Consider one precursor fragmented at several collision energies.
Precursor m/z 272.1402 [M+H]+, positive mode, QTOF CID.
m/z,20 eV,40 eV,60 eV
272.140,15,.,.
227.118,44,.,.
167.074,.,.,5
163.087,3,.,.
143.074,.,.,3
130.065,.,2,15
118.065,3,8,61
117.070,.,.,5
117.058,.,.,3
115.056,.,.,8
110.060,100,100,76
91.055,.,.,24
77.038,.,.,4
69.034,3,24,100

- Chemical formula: C15H17N3O2
- SMILES: Cc1nc(CN2c3ccccc3CC2C(N)=O)c(C)o1
